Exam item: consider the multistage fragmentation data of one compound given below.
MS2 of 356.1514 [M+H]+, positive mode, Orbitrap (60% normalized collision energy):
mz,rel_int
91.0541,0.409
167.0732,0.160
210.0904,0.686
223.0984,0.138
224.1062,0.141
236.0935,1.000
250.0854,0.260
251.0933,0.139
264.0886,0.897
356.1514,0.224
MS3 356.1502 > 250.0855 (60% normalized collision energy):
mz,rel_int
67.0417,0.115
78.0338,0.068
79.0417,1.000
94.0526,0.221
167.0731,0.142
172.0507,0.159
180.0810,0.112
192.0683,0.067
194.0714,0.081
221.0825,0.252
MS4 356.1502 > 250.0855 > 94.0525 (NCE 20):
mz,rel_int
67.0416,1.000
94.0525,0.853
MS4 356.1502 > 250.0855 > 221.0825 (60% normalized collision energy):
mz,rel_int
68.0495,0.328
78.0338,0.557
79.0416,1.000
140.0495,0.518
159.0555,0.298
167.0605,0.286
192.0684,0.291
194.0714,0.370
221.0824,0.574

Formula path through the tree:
C21H18N5O+ -(C7H8N)-> C14H10N4O+ -(CHO)-> C13H9N4+
FORMULA: C21H17N5O
SMILES: O=C1Nc2cc3[nH]nc(-c4ccncc4)c3cc2CN1Cc1ccccc1
